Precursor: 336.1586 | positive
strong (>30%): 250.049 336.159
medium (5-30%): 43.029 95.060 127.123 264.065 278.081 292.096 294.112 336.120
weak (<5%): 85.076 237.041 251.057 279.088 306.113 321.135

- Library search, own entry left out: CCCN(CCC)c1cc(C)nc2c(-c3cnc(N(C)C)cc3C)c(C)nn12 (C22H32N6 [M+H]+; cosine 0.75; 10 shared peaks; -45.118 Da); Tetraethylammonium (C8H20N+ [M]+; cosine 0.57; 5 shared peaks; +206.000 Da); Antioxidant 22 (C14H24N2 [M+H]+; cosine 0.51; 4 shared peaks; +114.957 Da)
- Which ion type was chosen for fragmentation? [M+NH4]+
- State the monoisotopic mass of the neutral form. 318.1256
- Candidate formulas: C8H21Cl2FN8 (-0.8 ppm), C11H16F2N6O3 (-1.3 ppm), C13H19F5O3 (-2.1 ppm), C21H18O3 (-2.6 ppm), C14H23O6P (+4.9 ppm); 28 CHNOPSFCl formulas within 5 ppm
- Candidate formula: C21H18O3
- Precursor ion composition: C21H22NO3+
- Moieties: ester; benzene ring
- Please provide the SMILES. O=C(OCc1ccccc1)c1cccc(OCc2ccccc2)c1
- Assigned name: benzyl 3-(benzyloxy)benzoate
- Which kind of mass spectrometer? Orbitrap ID-X
- Collision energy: stepped or merged NCE 20/45/60
